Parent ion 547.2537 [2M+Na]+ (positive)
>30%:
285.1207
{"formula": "C14H18N2O3", "instrument": "Bruker timsTOF Pro 2", "collision_energy": "stepped 20/40/60 eV", "ccs": "228.6"}
